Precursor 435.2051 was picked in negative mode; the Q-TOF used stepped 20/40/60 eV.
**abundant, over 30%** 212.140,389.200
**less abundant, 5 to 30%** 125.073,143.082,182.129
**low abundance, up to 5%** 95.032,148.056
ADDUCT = [M+HCOO]-
FORMULA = C20H27FN4O3
SMILES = O=C(CN1CCOCC1)N1CCN(C(=O)NC2CCc3c(F)cccc32)CC1
